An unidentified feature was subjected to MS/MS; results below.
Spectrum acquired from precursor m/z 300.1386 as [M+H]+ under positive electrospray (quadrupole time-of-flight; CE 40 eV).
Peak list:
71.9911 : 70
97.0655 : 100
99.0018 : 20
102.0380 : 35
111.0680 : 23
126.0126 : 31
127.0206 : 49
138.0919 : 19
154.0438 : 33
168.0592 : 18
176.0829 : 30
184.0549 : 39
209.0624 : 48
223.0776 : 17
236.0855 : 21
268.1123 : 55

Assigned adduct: [M+H]+. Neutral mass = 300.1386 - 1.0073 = 299.1313 Da.
30 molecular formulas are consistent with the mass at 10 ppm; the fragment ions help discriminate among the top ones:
C8H16F3N7O2 -1.5 ppm, 71%
C18H18FNO2 -2.8 ppm, 79%
C13H21N3O3S +3.2 ppm, 100%
C11H18FN7S -5.1 ppm, 75%
C10H19F2N3O5 +6.8 ppm, 71%
The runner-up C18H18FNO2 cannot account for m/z 99.0018, which C13H21N3O3S explains as C3H3N2S+.
Fragment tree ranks C13H21N3O3S first (+3.2 ppm, RDBE 5).
Top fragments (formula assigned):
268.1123 C12H18N3O2S+, loss of methanol (CH4O)
236.0855 C11H14N3OS+, loss of C2H8O2
184.0549 C7H10N3OS+, loss of C6H12O2
154.0438 C6H8N3S+, loss of C7H14O3
138.0919 C8H12NO+, loss of C5H10N2O2S
126.0126 C4H4N3S+, loss of C9H18O3
111.0680 C6H9NO+, loss of C7H13N2O2S
99.0018 C3H3N2S+, loss of C10H19NO3
97.0655 C6H9O+, loss of C7H13N3O2S
Fragment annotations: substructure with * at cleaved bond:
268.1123 *Cc1nsc(N2CC(C)OC3(CCCOC3)C2)n1
184.0549 *C(C)CN(*)c1nc(COC)ns1
99.0018 *Cc1nsc(*)n1
97.0655 *CC1(*)CCCOC1
Identified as 4-[3-(methoxymethyl)-1,2,4-thiadiazol-5-yl]-2-methyl-1,8-dioxa-4-azaspiro[5.5]undecane (C13H21N3O3S); SMILES: COCc1nsc(N2CC(C)OC3(CCCOC3)C2)n1
